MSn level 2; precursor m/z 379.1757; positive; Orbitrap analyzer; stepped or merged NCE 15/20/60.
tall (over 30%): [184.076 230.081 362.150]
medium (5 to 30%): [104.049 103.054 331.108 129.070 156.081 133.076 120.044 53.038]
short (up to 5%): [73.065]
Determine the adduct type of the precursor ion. [M+NH4]+
Which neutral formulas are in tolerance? C13H23N5O5S (-0.3 ppm), C16H19F4N3O2 (+1.5 ppm), C21H19N3O3 (-2.1 ppm), C12H21FN7O3P (-2.4 ppm); 41 CHNOPSFCl formulas within 5 ppm
Write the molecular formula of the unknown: C21H19N3O3
Can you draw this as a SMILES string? CNC(=O)c1cccc(NC(=O)c2nc(-c3ccccc3)oc2C2CC2)c1
